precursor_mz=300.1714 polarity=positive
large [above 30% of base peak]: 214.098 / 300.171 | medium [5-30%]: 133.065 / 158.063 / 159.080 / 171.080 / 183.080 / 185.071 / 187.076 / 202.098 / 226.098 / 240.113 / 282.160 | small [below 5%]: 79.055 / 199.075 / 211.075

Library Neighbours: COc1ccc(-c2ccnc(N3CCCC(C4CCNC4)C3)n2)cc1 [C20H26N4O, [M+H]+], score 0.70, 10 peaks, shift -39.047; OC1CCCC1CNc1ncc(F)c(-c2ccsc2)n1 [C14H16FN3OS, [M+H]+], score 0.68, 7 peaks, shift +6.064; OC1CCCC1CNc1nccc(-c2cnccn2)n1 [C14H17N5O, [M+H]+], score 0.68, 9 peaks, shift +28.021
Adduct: [M+H]+
Candidate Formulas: C8H23FN7O2P (+2.1 ppm), C17H21N3O2 (+2.5 ppm), C15H26NO3P (-3.0 ppm), C9H25N5O4S (+4.7 ppm), C14H25N3O2S (-8.8 ppm); 22 CHNOPSFCl formulas within 10 ppm
Formula: C17H21N3O2
Rdbe: 9
Groups: alcohol, methoxy, benzene ring, pyrimidine
Smiles: C=CCC(CO)CNc1nccc(-c2ccc(OC)cc2)n1
Instrument: Bruker timsTOF Pro 2
Collision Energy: stepped 20/40/60 eV
Ccs: 174.7
